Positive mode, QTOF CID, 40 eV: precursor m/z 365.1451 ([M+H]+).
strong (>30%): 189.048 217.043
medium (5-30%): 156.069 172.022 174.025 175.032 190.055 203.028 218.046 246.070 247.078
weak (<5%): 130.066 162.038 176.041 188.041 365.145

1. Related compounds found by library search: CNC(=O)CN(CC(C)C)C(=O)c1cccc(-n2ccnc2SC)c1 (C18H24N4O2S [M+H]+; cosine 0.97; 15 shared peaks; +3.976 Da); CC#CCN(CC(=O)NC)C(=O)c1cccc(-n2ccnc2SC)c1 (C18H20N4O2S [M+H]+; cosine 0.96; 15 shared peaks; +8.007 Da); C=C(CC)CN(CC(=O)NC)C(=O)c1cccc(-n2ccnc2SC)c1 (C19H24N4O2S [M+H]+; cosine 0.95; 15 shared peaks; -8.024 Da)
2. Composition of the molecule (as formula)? C17H21FN4O2S
3. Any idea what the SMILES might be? FCCCN(CC(=O)NC)C(=O)c1cccc(-n2ccnc2SC)c1
4. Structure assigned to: 2-[N-(3-fluoropropyl)-1-{3-[2-(methylsulfanyl)-1H-imidazol-1-yl]phenyl}formamido]-N-methylacetamide
